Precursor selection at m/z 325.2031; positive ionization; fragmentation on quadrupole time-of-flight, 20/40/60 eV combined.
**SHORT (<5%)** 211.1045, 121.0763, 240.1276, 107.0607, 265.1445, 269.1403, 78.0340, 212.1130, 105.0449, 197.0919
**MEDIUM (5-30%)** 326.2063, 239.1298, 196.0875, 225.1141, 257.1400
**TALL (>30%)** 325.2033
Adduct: [M+H]+
Formula: C19H24N4O
Groups: aniline nitrogen; pyridine; morpholine; pyrimidine
Smiles: CC(C)C1CN(c2nc(-c3ccccn3)nc3c2CCC3)CCO1
